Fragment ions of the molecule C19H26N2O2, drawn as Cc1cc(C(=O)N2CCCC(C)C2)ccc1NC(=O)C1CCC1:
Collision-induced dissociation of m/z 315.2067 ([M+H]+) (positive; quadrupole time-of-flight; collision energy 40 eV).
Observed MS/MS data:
134.061[100] (C8H8NO+)
216.103[23] (C13H14NO2+)
135.045[13]
188.071[13] (C11H10NO2+)
126.092[9] (C7H12NO+)
287.177[8] (C17H23N2O2+)
315.208[6] (C19H27N2O2+)
83.086[5] (C6H11+)
Collision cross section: 186.5
